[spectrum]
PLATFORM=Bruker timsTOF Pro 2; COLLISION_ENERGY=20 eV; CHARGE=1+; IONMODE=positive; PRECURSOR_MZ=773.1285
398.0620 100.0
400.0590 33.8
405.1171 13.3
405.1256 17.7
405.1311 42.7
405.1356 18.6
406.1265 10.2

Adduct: [2M+Na]+
Formula: C14H13ClF3N5O2
